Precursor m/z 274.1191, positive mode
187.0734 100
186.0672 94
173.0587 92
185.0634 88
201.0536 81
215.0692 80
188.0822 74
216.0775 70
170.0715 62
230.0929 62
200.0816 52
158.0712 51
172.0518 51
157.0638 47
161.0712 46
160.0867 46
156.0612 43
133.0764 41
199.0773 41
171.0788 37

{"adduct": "[M+H]+", "candidate_formulas": "C14H15N3O3 (+1.8 ppm), C8H21Cl2N5O (-1.8 ppm), C11H22ClF2NS (-4.1 ppm); 25 CHNOPSFCl formulas within 10 ppm", "formula": "C14H15N3O3", "fragments": "230.0929 C12H12N3O2+, 216.0775 C11H10N3O2+, 200.0816 C11H10N3O+, 161.0712 C9H9N2O+, 133.0764 C8H9N2+", "rdbe": "9", "smiles": "COc1ccc(-c2noc(C(C)(C)C#N)n2)c(OC)c1", "instrument": "Bruker timsTOF Pro 2", "collision_energy": "60 eV", "ccs": "163.2"}
